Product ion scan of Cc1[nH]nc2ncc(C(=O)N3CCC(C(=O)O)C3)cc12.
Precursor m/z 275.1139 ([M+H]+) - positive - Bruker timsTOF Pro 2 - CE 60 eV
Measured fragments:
mz = np.array([132.0565, 105.0460, 78.0354, 77.0394, 134.0711, 162.0670, 106.0427, 160.0530, 93.0452, 106.0658, 107.0612, 80.0505, 117.0329, 91.0299, 104.0502, 108.0562, 79.0551, 92.0373, 119.0485])
intensity = np.array([1.000, 0.520, 0.301, 0.262, 0.236, 0.217, 0.168, 0.124, 0.123, 0.094, 0.094, 0.091, 0.076, 0.061, 0.056, 0.053, 0.043, 0.041, 0.029])
label = ["C7H6N3+", "", "C5H4N+", "", "C7H8N3+", "C8H8N3O+", "", "C8H6N3O+", "", "", "", "C5H6N+", "", "", "", "", "", "", ""]
